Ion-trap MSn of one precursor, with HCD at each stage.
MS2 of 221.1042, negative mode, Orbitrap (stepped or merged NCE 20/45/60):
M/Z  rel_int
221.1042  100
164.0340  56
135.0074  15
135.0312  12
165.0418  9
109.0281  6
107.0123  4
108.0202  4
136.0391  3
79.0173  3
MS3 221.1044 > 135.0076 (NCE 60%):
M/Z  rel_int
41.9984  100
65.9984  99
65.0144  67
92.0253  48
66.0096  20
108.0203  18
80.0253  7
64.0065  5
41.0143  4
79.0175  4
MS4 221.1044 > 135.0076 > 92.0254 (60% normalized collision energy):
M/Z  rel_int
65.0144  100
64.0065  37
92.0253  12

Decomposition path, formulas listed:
C10H13N4O2- -(C5H12N)-> C5HN3O2-
1. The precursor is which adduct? [M-H]-
2. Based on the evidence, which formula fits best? C10H14N4O2
3. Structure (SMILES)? CC(C)Cn1c(=O)n(C)c(=O)c2[nH]cnc21
4. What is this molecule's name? 3-Isobutyl-1-methylxanthine
